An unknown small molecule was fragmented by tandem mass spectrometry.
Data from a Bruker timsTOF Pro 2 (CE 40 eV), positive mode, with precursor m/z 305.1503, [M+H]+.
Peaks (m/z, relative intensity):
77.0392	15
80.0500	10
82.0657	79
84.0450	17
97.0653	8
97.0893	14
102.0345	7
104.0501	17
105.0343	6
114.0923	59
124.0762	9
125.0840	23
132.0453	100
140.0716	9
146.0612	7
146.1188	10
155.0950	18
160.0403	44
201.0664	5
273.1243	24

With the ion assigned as [M+H]+, the free molecule has mass 305.1503 - 1.0073 = 304.1430.
Searched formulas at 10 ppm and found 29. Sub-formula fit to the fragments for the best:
C9H20N8O2S +0.1 ppm, 67%
C16H20N2O4 +2.4 ppm, 100%
C10H21N6O3P +5.7 ppm, 67%
C14H17FN6O -5.8 ppm, 78%
C16H20N2O4 explains m/z 160.0403 as C9H6NO2+, a fragment for which C14H17FN6O has no subformula.
Assigned: C16H20N2O4; ppm error +2.4; rings + double bonds 8.
Interpreting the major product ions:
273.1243 C15H17N2O3+, loss of methanol (CH4O)
160.0403 C9H6NO2+, loss of C7H15NO2
155.0950 C8H13NO2+, loss of C8H8NO2
132.0453 C8H6NO+, loss of C8H15NO3
125.0840 C7H11NO+, loss of C9H10NO3
114.0923 C6H12NO+, loss of C10H9NO3
104.0501 C7H6N+, loss of C9H15NO4
84.0450 C4H6NO+, loss of C12H15NO3
82.0657 C5H8N+, loss of C11H13NO4
Assigned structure COCC1CC(OC)CN1C(=O)Cc1noc2ccccc12; molecular formula C16H20N2O4.
